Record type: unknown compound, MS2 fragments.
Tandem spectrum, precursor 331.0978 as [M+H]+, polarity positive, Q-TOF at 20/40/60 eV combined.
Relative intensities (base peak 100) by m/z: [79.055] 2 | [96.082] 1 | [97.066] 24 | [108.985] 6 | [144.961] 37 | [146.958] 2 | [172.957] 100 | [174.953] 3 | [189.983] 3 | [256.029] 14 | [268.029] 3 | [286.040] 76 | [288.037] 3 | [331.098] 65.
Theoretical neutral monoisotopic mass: 330.0902
State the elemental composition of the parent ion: C15H21Cl2N2O2+
What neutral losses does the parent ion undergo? C2H7N (dimethylamine or ethylamine) to 286.040
Chemical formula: C15H20Cl2N2O2
Functional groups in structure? amide; tertiary amine; benzene ring; aryl chloride
SMILES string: CN(C)C1(CNC(=O)c2ccc(Cl)c(Cl)c2)CCOCC1
